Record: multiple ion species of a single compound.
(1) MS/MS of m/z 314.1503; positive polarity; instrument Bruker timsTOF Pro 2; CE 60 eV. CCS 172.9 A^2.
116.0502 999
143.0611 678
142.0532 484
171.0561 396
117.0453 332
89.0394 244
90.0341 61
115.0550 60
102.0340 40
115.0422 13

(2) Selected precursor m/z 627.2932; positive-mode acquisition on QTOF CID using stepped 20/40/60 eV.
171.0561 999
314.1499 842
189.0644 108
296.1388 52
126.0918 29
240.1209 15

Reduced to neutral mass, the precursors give 313.1430 from 314.1503 as [M+H]+; 313.1430 from 627.2932 as [2M+H]+.
FORMULA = C17H19N3O3
FRAGMENTS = from the [2M+H]+ precursor, 314.1499 C17H20N3O3+; 296.1388 C17H18N3O2+; 171.0561 C10H7N2O+
SMILES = C(C)(CN(C(=O)c1ccc(-n2cccn2)cc1)C1CC1)C(=O)O
